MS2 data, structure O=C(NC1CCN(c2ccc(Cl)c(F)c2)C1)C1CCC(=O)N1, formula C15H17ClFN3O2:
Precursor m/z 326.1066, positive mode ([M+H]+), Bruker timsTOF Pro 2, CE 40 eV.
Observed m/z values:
  m/z 215.075 (13)
  m/z 198.048 (99)
  m/z 196.033 (30)
  m/z 170.017 (4)
  m/z 163.080 (9)
  m/z 162.072 (4)
  m/z 161.065 (5)
  m/z 159.044 (5)
  m/z 158.017 (12)
  m/z 156.002 (20)
  m/z 148.056 (4)
  m/z 135.049 (3)
  m/z 86.060 (2)
  m/z 84.045 (100)
CCS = 178.7
